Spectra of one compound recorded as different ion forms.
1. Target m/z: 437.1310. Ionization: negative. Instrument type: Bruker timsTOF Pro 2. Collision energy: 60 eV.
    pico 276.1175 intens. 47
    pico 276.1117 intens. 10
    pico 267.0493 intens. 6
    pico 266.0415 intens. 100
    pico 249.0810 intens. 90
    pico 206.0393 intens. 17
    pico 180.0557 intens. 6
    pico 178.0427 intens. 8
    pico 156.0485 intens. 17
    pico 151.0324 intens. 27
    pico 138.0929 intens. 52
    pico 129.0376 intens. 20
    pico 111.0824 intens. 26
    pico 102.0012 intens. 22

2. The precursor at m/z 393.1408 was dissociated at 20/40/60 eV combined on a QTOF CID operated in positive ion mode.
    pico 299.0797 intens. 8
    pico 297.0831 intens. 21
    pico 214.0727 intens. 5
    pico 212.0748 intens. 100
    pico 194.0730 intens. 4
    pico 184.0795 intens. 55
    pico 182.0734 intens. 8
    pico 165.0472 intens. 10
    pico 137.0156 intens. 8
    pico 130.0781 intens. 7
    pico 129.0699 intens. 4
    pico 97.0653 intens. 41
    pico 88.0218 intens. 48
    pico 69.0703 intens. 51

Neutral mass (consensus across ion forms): 392.1328 from 437.1310 as [M+HCOO]-, 392.1335 from 393.1408 as [M+H]+
1. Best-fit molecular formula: C20H25ClN2O2S
2. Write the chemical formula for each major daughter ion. from the [M+H]+ precursor, 212.0748 C10H14NO2S+, 184.0795 C9H14NOS+, 97.0653 C6H9O+, 88.0218 C3H6NS+, 69.0703 C5H9+
3. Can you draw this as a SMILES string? O=C(NCC1(c2ccc(Cl)cc2)CC1)C1CSCN1C(=O)C1CCCC1
